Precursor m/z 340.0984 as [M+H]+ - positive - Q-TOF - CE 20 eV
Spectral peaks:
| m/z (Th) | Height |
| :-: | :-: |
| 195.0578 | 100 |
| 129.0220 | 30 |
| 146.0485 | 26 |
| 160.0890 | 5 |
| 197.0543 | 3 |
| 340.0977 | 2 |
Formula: C16H19Cl2N3O
Smiles: COc1ccc2c(c1Cl)C(NCc1nn(C)cc1Cl)CCC2
